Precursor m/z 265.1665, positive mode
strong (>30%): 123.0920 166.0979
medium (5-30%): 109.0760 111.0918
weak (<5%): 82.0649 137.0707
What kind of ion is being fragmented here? [M+H]+. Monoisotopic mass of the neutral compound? 264.1586. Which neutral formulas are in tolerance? C10H21FN4O3 (-2.1 ppm), C13H20N4O2 (+2.3 ppm), C13H28OS2 (+4.0 ppm), C12H25ClN2O2 (-4.7 ppm), C12H24O6 (+7.3 ppm); 7 CHNOPSFCl formulas within 10 ppm. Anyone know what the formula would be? C13H20N4O2. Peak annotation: 166.0979 C8H12N3O+, 123.0920 C7H11N2+, 111.0918 C6H11N2+, 109.0760 C6H9N2+. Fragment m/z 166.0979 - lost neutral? C5H9NO. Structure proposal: Cc1nn(C)c(C)c1CNC(=O)NC1C2COCC21. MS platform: Bruker timsTOF Pro 2. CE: 40 eV. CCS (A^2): 166.5.
